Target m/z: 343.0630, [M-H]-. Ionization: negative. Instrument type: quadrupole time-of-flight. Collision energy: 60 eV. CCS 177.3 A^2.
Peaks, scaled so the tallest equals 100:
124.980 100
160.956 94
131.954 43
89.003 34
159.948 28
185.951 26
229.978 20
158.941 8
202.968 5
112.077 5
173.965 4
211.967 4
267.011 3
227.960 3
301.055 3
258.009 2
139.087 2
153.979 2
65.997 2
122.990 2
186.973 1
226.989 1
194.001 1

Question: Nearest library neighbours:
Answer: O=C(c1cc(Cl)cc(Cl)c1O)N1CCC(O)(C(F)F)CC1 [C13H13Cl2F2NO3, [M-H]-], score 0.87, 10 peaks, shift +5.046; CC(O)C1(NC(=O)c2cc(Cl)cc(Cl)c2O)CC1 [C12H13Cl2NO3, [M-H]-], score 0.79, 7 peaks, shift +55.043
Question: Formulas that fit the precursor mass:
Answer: C15H18Cl2N2O3 (+2.4 ppm), C21H12O5 (+5.2 ppm), C15H5FN10 (+5.8 ppm), C13H17Cl2F3N2O (+9.5 ppm); 116 CHNOPSFCl formulas within 10 ppm
Question: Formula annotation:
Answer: C15H18Cl2N2O3
Question: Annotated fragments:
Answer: 160.956 C6H3Cl2O-, 131.954 C5H2Cl2-, 124.980 C6H2ClO-
Question: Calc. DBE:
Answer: 7
Question: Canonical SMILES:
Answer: CC(=O)N1CCN(C(=O)c2cc(Cl)cc(Cl)c2O)C(C)(C)C1
